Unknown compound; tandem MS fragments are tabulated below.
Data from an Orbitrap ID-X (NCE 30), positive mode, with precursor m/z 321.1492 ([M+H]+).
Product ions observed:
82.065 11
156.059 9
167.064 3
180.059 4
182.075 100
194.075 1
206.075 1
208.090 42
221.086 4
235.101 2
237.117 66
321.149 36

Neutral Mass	320.1419
Precursor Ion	C14H21N6OS+
Fragments	237.117 C11H17N4S+, 221.086 C10H13N4S+, 208.090 C10H14N3S+, 182.075 C8H12N3S+, 180.059 C8H10N3S+, 156.059 C6H10N3S+, 82.065 C5H8N+
Formula	C14H20N6OS
Rdbe	8
Groups	tertiary amine, aniline nitrogen, thioether, piperazine, pyrimidine
Smiles	S(C)c1ncc(C)c(N2CCN(Cc3noc(C)n3)CC2)n1
Name	5-methyl-4-{4-[(5-methyl-1,2,4-oxadiazol-3-yl)methyl]piperazin-1-yl}-2-(methylsulfanyl)pyrimidine
